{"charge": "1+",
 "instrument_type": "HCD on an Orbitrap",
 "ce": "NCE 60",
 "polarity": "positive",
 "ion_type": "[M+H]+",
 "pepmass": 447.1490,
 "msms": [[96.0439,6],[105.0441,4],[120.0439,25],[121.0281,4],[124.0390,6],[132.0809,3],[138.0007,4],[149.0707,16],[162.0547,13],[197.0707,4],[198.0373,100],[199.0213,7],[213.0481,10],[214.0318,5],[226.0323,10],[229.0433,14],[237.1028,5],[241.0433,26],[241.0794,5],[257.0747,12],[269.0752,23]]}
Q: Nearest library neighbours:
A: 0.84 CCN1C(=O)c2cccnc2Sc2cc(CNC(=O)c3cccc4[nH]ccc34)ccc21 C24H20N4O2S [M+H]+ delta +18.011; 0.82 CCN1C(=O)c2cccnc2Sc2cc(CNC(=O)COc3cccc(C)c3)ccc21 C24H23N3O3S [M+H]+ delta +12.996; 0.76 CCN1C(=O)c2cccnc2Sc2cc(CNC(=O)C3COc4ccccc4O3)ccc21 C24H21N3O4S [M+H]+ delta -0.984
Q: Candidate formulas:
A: C24H22N4O3S (+1.0 ppm), C12H25F2N8O4PS (-1.8 ppm), C21H20F6N2O2 (-2.6 ppm), C16H27FO13 (-4.1 ppm); 137 CHNOPSFCl formulas within 5 ppm
Q: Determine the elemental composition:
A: C24H22N4O3S
Q: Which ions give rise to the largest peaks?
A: 241.0433 C13H9N2OS+; 198.0373 C12H8NS+; 120.0439 C7H6NO+
Q: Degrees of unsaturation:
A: 16
Q: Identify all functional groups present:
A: amide, lactam, benzene ring, pyridine
Q: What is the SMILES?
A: c1cc(NC(C)=O)ccc1C(=O)NCc1ccc2c(c1)Sc1ncccc1C(=O)N2CC
Q: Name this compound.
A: 4-ACETAMIDO-N-[(6-ETHYL-5-OXO-5,6-DIHYDROPYRIDO[2,3-B][1,5]BENZOTHIAZEPIN-9-YL)METHYL]BENZAMIDE
